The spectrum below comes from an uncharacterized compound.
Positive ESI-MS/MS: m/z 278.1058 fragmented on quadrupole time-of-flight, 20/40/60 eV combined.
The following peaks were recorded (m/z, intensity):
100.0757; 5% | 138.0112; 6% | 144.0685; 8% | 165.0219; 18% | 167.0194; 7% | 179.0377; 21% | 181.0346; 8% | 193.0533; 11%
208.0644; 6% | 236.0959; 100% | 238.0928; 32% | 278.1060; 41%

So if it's [M+H]+, the molecule itself is 278.1058 - 1.0073 = 277.0985 Da.
Of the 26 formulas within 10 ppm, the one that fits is C14H16ClN3O (+1.2 ppm, RDBE 8).
Identify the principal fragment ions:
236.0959 C12H15ClN3+, loss of ketene (C2H2O)
208.0644 C10H11ClN3+, loss of C4H6O
193.0533 C10H10ClN2+, loss of C4H7NO
179.0377 C9H8ClN2+, loss of C5H9NO
165.0219 C8H6ClN2+, loss of C6H11NO
144.0685 C9H8N2+, loss of C5H9ClNO
138.0112 C7H5ClN+, loss of C7H12N2O
Substructures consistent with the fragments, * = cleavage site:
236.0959 *N1CCCN(c2cc(Cl)ccc2C#N)CC1
138.0112 *c1cc(Cl)ccc1C#N
It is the C14H16ClN3O compound drawn as CC(=O)N1CCCN(c2cc(Cl)ccc2C#N)CC1.
